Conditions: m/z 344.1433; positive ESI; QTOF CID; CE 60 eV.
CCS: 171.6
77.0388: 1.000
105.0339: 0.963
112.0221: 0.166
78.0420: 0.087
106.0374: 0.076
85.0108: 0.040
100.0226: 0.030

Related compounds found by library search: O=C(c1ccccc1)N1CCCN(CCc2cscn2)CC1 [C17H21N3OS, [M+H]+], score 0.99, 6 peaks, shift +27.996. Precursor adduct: [M+H]+. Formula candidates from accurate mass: C10H23ClFN7OS (+0.8 ppm), C12H27Cl2N5S (-1.2 ppm), C18H21N3O2S (+1.7 ppm), C15H19F2N3O4 (+4.8 ppm); 59 CHNOPSFCl formulas within 10 ppm. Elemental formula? C18H21N3O2S. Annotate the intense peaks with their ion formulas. 112.0221 C5H6NS+, 105.0339 C7H5O+, 77.0388 C6H5+. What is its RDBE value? 10. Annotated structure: O=C(NCCc1cscn1)C1CCN(C(=O)c2ccccc2)CC1.
